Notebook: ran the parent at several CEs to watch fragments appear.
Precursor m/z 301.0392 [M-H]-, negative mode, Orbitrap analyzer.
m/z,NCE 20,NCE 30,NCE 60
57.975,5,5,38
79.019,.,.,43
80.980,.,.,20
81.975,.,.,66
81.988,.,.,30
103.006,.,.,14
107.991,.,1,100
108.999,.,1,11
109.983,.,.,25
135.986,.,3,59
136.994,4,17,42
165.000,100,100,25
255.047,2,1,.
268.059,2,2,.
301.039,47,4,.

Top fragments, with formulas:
165.000 C6H3N3OS-; 103.006 C6HNO-
Formula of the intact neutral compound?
C13H10N4O3S
SMILES:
O=[N+]([O-])c1ccc(CSc2n[nH]c(-c3ccco3)n2)cc1
